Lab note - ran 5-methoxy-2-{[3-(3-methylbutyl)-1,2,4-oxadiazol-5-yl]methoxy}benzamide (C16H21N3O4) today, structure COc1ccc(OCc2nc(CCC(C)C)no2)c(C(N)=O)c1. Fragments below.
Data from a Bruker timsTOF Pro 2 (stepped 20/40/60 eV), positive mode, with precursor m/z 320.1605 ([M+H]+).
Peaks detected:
ProductMz, int
162.0558, 1000
151.0396, 612
125.1081, 573
208.0610, 562
303.1341, 423
150.0317, 271
137.0604, 199
190.0504, 197
123.0443, 168
180.0662, 157
107.0135, 150
77.0387, 146
95.0495, 140
96.0815, 125
275.1384, 124
134.0609, 120
Ion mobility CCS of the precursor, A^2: 174.2
